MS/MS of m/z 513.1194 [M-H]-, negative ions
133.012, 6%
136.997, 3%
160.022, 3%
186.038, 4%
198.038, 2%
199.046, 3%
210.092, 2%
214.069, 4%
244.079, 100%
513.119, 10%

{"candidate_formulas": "C20H24F2N6O4S2 (-0.3 ppm), C20H30ClF2N2O5PS (-0.6 ppm), C25H21F3N4O3S (-3.8 ppm); 271 CHNOPSFCl formulas within 5 ppm", "formula": "C25H21F3N4O3S", "fragments": "214.069 C13H12NS-, 186.038 C11H8NS-, 136.997 C3F3N2O-", "rdbe": "16", "smiles": "C1CC(CNC(=O)c2cccc(-c3noc(C(F)(F)F)n3)c2)(c2nc(-c3ccccc3)cs2)CCO1", "instrument": "Orbitrap ID-X, MSn scans merged into one pseudo-MS2", "collision_energy": "stepped or merged NCE 20/30/40/60"}
